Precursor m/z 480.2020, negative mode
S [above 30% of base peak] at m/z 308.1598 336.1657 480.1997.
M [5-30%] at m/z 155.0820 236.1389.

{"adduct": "[M+Cl]-", "neutral_mass": "445.2325", "formula": "C22H31N5O5", "fragments": "155.0820 C7H11N2O2-", "smiles": "CC(C)CC(NC(=O)OCc1ccccc1)C(=O)NC(C(=O)NCC(=O)C=[N+]=[N-])C(C)C", "name": "Z-Lvg-chn2", "instrument": "Orbitrap ID-X", "collision_energy": "NCE 15%"}
